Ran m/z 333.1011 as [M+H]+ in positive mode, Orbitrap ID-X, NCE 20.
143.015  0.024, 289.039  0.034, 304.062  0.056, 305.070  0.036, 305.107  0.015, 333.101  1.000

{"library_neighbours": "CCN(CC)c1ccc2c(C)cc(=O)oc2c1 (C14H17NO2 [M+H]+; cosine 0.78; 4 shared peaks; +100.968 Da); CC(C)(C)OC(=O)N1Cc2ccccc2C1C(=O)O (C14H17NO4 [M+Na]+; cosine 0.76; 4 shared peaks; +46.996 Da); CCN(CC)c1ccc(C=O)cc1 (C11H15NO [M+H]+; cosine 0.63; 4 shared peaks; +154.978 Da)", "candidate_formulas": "C15H16N4O3S (-1.5 ppm), C16H22Cl2O3 (-2.3 ppm), C8H22ClN6O2PS (-3.9 ppm); 36 CHNOPSFCl formulas within 5 ppm", "formula": "C15H16N4O3S", "rdbe": "10", "smiles": "CCOc1cccc(-c2nn3c(=O)c(C)nnc3s2)c1OCC"}
